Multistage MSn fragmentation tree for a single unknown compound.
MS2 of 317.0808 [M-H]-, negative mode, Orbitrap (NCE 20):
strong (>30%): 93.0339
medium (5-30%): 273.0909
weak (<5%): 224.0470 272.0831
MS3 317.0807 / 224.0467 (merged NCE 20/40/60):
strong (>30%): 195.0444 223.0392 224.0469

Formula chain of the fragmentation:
C20H13O4-, minus C6H5O gives C14H8O3-
Formula: C20H14O4
Class: Benzofurans / Benzofuranones
Name: phenolphthalein
Smiles: C1(c2ccc(O)cc2)(c2ccc(O)cc2)OC(=O)c2ccccc21
